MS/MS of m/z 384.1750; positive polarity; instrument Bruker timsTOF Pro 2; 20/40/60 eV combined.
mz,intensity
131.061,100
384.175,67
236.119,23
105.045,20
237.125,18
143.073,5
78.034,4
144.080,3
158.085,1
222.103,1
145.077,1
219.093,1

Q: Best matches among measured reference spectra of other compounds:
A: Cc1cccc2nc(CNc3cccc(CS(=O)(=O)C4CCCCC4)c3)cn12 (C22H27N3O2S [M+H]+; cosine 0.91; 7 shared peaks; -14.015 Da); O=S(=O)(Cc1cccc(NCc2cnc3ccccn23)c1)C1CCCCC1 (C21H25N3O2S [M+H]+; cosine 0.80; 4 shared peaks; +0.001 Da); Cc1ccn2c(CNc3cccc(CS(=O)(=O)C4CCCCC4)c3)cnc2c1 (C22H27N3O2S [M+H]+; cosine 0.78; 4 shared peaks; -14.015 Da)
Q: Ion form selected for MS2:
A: [M+H]+
Q: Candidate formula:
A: C21H25N3O2S
Q: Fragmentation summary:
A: 236.119 C15H14N3+, 131.061 C8H7N2+
Q: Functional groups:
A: sulfone, aniline nitrogen, benzene ring, pyridine, imidazole
Q: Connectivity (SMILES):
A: C1CCCCC1S(=O)(=O)Cc1cccc(NCc2cn3ccccc3n2)c1
Q: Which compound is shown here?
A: 3-[(cyclohexanesulfonyl)methyl]-N-({imidazo[1,2-a]pyridin-2-yl}methyl)aniline
